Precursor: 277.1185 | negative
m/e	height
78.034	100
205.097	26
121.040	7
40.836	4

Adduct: [M-H]-
Formula: C14H18N2O4
Precursor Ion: C14H17N2O4-
Groups: carboxylic acid; amide; pyridine
Smiles: O=C(O)CCN(CC1CCCO1)C(=O)c1ccncc1
Instrument: Bruker timsTOF Pro 2
Collision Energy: 40 eV
Ccs: 186.0
